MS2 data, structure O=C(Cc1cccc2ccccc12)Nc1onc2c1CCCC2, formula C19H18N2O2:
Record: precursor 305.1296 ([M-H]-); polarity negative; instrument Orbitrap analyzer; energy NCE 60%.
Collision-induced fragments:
"mz","Abundance","label"
"41.9980","14","CNO-"
"137.0712","15","C7H9N2O-"
"141.0703","100","C11H9-"
"166.0655","8","C12H8N-"
"167.0494","9","C12H7O-"
